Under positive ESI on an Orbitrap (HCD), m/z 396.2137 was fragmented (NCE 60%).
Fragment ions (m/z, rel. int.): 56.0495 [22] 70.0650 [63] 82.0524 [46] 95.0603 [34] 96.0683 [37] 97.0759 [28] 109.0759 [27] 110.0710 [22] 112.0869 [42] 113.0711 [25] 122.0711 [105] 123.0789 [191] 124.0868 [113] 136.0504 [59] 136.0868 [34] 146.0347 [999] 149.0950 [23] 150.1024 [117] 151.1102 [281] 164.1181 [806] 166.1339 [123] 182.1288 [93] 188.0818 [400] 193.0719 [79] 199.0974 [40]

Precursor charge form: [M+H]+
What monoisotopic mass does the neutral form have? 395.2070
What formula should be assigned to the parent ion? C20H26N7O2+
Product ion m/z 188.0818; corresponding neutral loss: C10H16N4O
Identify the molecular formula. C20H25N7O2
Which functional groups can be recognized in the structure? amide, lactam, pyridine, pyrazole
2D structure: Cc1cc(N2CCCC(NC(=O)c3cnc4c(cnn4C(C)C)c3)C2=O)n(C)n1
